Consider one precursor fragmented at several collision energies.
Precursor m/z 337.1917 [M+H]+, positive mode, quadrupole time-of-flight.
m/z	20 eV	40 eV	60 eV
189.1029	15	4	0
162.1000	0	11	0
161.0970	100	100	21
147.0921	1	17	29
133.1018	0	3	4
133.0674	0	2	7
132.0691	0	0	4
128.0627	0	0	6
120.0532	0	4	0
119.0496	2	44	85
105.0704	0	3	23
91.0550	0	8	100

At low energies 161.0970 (C11H13O+) dominates the spectrum; 91.0550 (C7H7+) does so at high energies.
Q: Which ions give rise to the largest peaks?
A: 189.1029 C11H13N2O+; 161.0970 C11H13O+; 147.0921 C9H11N2+; 119.0496 C8H7O+; 105.0704 C8H9+; 91.0550 C7H7+
Q: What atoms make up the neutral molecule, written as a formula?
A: C21H24N2O2
Q: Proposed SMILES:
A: CC(=O)N1CCc2cc(NCc3cccc4c3OC(C)(C)C4)ccc21
